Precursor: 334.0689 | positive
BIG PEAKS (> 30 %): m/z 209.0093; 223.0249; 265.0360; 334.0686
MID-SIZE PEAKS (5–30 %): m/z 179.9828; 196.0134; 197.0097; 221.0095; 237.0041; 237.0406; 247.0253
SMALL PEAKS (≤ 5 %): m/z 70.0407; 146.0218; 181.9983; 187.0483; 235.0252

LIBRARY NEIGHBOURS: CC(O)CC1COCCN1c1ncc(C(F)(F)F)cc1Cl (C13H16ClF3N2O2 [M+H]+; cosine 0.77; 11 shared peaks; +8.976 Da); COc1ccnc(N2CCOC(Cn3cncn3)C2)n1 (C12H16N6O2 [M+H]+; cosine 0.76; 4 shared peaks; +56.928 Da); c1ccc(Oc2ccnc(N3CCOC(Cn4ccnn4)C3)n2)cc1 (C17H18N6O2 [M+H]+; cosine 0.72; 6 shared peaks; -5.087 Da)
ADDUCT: [M+H]+
NEUTRAL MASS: 333.0604
CANDIDATE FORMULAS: C10H10F3N7OS (-1.0 ppm), C12H11ClF3N5O (+3.6 ppm), C11H11F3N5O2P (+4.1 ppm), C7H18Cl2N7O2P (-6.1 ppm), C15H7F4N5 (-6.4 ppm); 88 CHNOPSFCl formulas within 10 ppm
FORMULA: C12H11ClF3N5O
FRAGMENTS: 265.0360 C10H9ClF3N2O+; 223.0249 C8H7ClF3N2+; 209.0093 C7H5ClF3N2+
SMILES: FC(F)(F)c1cnc(N2CCOCC2c2nc[nH]n2)c(Cl)c1
INSTRUMENT: Bruker timsTOF Pro 2
COLLISION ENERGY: stepped 20/40/60 eV
CCS: 167.5
